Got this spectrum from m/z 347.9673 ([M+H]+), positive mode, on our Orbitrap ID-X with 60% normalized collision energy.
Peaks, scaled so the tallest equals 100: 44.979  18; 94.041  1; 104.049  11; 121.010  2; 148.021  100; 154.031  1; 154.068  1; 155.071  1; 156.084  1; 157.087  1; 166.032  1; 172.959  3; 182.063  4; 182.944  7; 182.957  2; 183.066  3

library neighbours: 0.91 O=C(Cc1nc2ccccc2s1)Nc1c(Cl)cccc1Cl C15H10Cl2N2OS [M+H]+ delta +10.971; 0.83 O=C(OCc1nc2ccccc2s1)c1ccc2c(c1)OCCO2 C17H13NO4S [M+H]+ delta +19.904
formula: C15H10BrNO2S
smiles: O=C(OCc1nc2ccccc2s1)c1cccc(Br)c1
